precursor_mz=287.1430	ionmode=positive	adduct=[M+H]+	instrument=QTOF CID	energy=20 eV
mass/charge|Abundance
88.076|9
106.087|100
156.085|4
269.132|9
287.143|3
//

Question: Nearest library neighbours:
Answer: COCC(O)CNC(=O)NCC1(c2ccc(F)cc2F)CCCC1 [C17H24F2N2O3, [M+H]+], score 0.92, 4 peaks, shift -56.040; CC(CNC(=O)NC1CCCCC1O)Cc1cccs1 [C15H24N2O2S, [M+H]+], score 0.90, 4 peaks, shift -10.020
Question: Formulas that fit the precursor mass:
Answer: C11H16F2N6O (+1.3 ppm), C13H22N2O3S (+2.1 ppm), C11H24FO5P (+4.1 ppm), C14H23O4P (+8.1 ppm), C13H25ClF2S (+8.3 ppm); 27 CHNOPSFCl formulas within 10 ppm
Question: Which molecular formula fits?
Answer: C13H22N2O3S
Question: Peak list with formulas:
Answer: 269.132 C13H21N2O2S+; 156.085 C8H14NS+; 106.087 C4H12NO2+; 88.076 C4H10NO+
Question: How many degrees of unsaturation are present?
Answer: 4
Question: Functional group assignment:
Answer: alcohol; urea; thiophene
Question: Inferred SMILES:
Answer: CC(CNC(=O)NC(C)(CO)CO)Cc1cccs1
